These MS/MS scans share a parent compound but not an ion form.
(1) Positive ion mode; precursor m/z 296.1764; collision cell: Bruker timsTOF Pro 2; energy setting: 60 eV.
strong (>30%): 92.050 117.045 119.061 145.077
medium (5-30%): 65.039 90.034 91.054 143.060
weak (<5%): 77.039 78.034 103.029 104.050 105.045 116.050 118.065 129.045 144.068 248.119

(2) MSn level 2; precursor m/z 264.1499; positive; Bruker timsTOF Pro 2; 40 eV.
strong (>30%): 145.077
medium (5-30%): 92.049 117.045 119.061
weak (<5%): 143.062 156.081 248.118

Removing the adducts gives 295.1691 from 296.1764 as [M+H]+; 295.1688 from 264.1499 as [M+H-CH3OH]+.
Best-fit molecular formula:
C18H21N3O
Determine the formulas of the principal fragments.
from the [M+H]+ precursor, 145.077 C9H9N2+; 119.061 C7H7N2+; 117.045 C7H5N2+; 92.050 C6H6N+; 90.034 C6H4N+
Translate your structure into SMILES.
COC(C)c1cccc(NCc2cn3c(C)cccc3n2)c1
Can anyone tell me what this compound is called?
3-(1-methoxyethyl)-N-({5-methylimidazo[1,2-a]pyridin-2-yl}methyl)aniline
